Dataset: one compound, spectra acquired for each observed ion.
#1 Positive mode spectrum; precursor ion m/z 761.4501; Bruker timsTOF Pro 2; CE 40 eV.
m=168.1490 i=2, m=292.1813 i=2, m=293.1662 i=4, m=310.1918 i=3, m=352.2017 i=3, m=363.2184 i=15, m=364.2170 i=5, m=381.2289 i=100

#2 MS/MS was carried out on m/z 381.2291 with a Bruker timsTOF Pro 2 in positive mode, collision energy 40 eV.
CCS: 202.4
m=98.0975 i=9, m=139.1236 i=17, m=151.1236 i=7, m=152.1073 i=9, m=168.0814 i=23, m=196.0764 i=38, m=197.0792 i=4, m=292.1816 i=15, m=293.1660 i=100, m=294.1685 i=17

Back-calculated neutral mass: 380.2214 from 761.4501 as [2M+H]+; 380.2218 from 381.2291 as [M+H]+.
{"formula": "C22H28N4O2", "fragments": "from the [M+H]+ precursor, 293.1660 C19H21N2O+, 292.1816 C19H22N3+, 196.0764 C13H10NO+, 168.0814 C12H10N+, 139.1236 C8H15N2+", "name": "3-amino-N-({1-[5-(4-methylphenyl)pyridine-3-carbonyl]piperidin-2-yl}methyl)propanamide", "smiles": "Cc1ccc(-c2cncc(C(=O)N3CCCCC3CNC(=O)CCN)c2)cc1"}
